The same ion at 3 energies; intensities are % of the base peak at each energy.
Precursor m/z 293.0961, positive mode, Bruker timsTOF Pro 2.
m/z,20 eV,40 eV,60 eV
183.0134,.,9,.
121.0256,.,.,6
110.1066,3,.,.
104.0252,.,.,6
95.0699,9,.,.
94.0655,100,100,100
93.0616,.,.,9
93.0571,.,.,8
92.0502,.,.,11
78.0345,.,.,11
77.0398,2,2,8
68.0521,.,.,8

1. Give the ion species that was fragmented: [M+H]+
2. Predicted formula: C14H16N2O3S
3. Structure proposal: Cn1cccc1CNC(=O)c1ccc(S(C)(=O)=O)cc1
